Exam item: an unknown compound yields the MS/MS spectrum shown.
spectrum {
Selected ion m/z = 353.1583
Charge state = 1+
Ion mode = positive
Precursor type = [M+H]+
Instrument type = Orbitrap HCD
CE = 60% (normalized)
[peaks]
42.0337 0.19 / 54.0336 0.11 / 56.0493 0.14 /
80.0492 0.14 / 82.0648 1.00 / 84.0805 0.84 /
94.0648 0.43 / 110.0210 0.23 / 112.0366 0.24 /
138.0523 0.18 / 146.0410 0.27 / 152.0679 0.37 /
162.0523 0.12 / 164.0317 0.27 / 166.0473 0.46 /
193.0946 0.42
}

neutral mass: 352.1511
precursor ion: C17H20F3N4O+
fragments: 193.0946 C8H12F3N2+; 166.0473 C6H7F3NO+; 164.0317 C6H5F3NO+; 152.0679 C6H9F3N+; 146.0410 C6H6F2NO+; 94.0648 C6H8N+; 84.0805 C5H10N+; 82.0648 C5H8N+
formula: C17H19F3N4O
rdbe: 9
groups: lactam, tertiary amine, benzene ring, imidazole, trifluoromethyl
smiles: FC(F)(F)CN1CCC(N2CC(n3c(C)nc4ccccc43)C2)C1=O
